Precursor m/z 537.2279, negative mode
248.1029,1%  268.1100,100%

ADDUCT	[2M-H]-
FORMULA	C12H16FN3O3
FRAGMENTS	268.1100 C12H15FN3O3-
RDBE	6
SMILES	c1nn(CCC)cc1C(=O)N1CCC(F)(C(=O)O)C1
INSTRUMENT	Bruker timsTOF Pro 2
COLLISION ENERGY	20 eV
CCS	218.7
